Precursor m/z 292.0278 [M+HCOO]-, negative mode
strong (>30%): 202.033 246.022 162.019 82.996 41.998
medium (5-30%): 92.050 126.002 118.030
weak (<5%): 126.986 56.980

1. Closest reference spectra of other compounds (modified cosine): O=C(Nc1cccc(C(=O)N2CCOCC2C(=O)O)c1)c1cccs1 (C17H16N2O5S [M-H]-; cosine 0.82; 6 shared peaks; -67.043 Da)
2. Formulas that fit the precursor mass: C9H7F2NO5 (+1.5 ppm), C12H9NO3S (-2.9 ppm), C6H8F3NO6 (-3.1 ppm); 11 CHNOPSFCl formulas within 5 ppm
3. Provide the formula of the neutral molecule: C12H9NO3S
4. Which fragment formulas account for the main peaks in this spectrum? 246.022 C12H8NO3S-; 202.033 C11H8NOS-; 162.019 C8H4NO3-
5. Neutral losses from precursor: CH2O2 (formic acid from the adduct) to 246.022
6. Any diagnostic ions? 41.998 = cyanate
7. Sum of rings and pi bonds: 9
8. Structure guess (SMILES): O=C(O)c1cccc(NC(=O)c2cccs2)c1
9. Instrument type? Orbitrap ID-X, MSn scans merged into one pseudo-MS2
10. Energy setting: merged NCE 15/20/40/60
